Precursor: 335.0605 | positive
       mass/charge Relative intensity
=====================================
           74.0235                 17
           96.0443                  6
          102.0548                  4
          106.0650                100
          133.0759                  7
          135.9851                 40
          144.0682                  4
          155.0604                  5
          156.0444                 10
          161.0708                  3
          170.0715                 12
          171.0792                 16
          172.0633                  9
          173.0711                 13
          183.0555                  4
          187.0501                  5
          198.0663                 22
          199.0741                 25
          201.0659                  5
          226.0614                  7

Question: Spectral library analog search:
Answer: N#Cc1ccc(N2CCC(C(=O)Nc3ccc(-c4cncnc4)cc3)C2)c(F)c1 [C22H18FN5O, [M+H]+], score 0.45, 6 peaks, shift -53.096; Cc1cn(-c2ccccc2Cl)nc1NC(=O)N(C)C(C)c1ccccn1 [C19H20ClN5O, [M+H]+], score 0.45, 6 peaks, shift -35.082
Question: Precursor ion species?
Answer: [M+H]+
Question: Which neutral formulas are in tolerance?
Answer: C17H10N4O2S (+2.3 ppm), C15H15N2O3PS (-2.6 ppm), C13H15FO7S (+2.9 ppm); 51 CHNOPSFCl formulas within 5 ppm
Question: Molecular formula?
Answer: C17H10N4O2S
Question: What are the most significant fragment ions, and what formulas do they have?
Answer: 226.0614 C12H8N3O2+, 198.0663 C11H8N3O+, 183.0555 C11H7N2O+, 171.0792 C10H9N3+, 170.0715 C10H8N3+, 155.0604 C10H7N2+, 135.9851 C6H2NOS+
Question: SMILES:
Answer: N#Cc1ccsc1C(=O)Nc1ccc2nc(-c3ccco3)[nH]c2c1
Question: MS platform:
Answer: Orbitrap ID-X
Question: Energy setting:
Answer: NCE 60%
